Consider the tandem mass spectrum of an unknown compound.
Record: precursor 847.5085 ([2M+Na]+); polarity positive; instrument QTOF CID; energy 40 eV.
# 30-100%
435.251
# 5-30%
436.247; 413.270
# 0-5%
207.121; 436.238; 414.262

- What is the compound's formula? C22H32N6O2
- Annotated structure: CCN(CC)C(=O)C(NC(=O)NCCc1nnc2n1CCCCC2)c1ccccc1
